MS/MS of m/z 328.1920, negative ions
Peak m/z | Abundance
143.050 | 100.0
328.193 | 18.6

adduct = [M-H]-
neutral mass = 329.1991
candidate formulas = C20H27NO3 (+0.6 ppm), C15H30F3NOS (-2.3 ppm), C17H28FNO4 (-2.9 ppm), C13H24FN7O2 (+5.2 ppm), C16H23N7O (+8.7 ppm); 19 CHNOPSFCl formulas within 10 ppm
formula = C20H27NO3
fragments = 143.050 C10H7O-
groups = amide, alcohol, benzene ring
smiles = c1ccc2ccccc2c1OC(C)C(=O)NC(CC)(CC)CCO
instrument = Bruker timsTOF Pro 2
collision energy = stepped 20/40/60 eV
ccs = 181.6
